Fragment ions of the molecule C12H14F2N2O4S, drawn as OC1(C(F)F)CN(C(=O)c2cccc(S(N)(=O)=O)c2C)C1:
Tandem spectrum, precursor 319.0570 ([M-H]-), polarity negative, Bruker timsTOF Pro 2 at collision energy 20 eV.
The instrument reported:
big peaks: 281.0406 [C12H10FN2O3S-]; 319.0574 [C12H13F2N2O4S-]
mid-size peaks: 225.0341 [C9H9N2O3S-]; 279.0447 [C12H11N2O4S-]; 299.0517 [C12H12FN2O4S-]; 303.0257 [C11H9F2N2O4S-]; 212.0388 [C9H10NO3S-]; 214.0177; 93.0162 [C3H3F2O-]; 237.0336 [C10H9N2O3S-]; 223.0186 [C9H7N2O3S-]; 197.0718
